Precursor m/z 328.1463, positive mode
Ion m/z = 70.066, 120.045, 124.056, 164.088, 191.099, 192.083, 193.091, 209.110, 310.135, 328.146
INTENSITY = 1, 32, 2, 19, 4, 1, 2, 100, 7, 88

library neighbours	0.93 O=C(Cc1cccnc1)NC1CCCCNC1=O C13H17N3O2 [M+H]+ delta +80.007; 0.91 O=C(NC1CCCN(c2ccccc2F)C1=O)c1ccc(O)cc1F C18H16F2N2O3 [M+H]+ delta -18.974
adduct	[M+H]+
candidate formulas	C15H19F2N3O3 (-1.3 ppm), C18H18FN3O2 (+2.2 ppm), C10H25N5O3S2 (-2.6 ppm), C9H22ClN7O4 (-9.6 ppm); 41 CHNOPSFCl formulas within 10 ppm
formula	C18H18FN3O2
fragments	310.135 C18H17FN3O+, 209.110 C11H14FN2O+, 191.099 C11H12FN2+, 164.088 C10H11FN+
smiles	c1cccc(N2CCCC(NC(=O)Cc3cccnc3)C2=O)c1F
instrument	Bruker timsTOF Pro 2
collision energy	20 eV
ccs	176.5
